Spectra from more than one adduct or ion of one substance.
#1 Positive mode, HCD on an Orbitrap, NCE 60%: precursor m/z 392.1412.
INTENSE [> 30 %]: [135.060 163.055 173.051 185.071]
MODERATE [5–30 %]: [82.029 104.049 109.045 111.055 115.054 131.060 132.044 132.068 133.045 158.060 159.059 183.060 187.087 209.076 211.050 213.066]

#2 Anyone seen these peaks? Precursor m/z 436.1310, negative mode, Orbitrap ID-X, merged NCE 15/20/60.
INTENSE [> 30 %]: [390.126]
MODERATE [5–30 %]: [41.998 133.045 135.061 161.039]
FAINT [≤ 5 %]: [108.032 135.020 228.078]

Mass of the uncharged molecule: 391.1339 from 392.1412 as [M+H]+, 391.1328 from 436.1310 as [M+HCOO]-.
Q: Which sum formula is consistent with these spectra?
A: C22H18FN3O3
Q: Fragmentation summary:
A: from the [M+H]+ precursor, 187.087 C11H11N2O+; 185.071 C11H9N2O+; 163.055 C10H8FO+; 135.060 C9H8F+; 115.054 C9H7+
Q: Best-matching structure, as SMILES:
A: c1(Oc2ccc(NC(=O)C3CC3c3ccc(F)cc3)cn2)cccc(C(N)=O)c1
